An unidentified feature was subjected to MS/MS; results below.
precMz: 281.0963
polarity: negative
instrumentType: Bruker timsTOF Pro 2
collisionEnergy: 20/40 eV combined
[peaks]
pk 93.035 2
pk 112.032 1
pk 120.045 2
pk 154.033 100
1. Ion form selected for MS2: [M-H]-
2. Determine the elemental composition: C13H18N2O3S
3. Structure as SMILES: CC(=O)NCc1ccc(C(=O)NC2CCCOC2)s1
